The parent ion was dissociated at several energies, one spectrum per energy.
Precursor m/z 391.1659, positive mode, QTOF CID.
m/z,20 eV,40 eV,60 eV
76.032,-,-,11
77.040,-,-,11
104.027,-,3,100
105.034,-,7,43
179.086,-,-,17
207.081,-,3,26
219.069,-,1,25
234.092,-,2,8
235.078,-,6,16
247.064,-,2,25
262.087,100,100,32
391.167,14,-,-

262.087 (C17H12NO2+) rules the low-energy spectrum, and 104.027 (C7H4O+) rules the high-energy one.
Question: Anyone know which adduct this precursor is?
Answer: [M+H]+
Question: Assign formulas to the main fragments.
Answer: 262.087 C17H12NO2+, 247.064 C16H9NO2+, 219.069 C15H9NO+, 105.034 C7H5O+, 104.027 C7H4O+, 77.040 C6H5+, 76.032 C6H4+
Question: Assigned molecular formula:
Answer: C23H22N2O4
Question: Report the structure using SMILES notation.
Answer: Cc1ccc(-c2cnc(-c3ccccc3C(=O)N3CCC(C(=O)O)CC3)o2)cc1
